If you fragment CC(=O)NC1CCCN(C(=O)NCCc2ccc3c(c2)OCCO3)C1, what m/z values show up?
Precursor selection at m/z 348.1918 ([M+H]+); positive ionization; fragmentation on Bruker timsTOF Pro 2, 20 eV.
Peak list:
84.0813/8 [C5H10N+]
143.1189/100 [C7H15N2O+]
163.0759/2 [C10H11O2+]
169.0981/17 [C8H13N2O2+]
348.1922/19 [C18H26N3O4+]
CCS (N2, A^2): 176.9
